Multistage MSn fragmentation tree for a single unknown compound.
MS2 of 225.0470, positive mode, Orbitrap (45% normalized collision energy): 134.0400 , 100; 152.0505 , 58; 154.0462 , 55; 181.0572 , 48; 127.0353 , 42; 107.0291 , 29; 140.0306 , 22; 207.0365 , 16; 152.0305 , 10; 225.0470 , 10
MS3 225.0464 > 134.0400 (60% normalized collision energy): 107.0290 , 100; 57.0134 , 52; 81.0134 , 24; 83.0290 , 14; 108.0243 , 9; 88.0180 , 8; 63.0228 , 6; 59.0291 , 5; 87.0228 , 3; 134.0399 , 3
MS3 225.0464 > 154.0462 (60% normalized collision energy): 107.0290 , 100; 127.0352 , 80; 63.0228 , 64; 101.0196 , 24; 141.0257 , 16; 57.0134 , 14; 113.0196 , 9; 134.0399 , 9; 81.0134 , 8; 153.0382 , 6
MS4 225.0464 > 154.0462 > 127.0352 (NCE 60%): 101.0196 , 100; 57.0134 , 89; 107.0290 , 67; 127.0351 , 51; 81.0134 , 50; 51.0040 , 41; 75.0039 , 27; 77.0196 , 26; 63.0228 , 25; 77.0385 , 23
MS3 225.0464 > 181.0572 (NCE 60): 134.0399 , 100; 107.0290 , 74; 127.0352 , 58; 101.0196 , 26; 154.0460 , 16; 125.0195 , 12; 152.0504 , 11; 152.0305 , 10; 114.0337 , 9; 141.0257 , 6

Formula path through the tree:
C10H7F2N2O2+ -(CO2)-> C9H7F2N2+
1. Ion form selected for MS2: [M+H]+
2. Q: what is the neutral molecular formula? C10H6F2N2O2
3. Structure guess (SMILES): O=C(O)c1cn[nH]c1-c1c(F)cccc1F
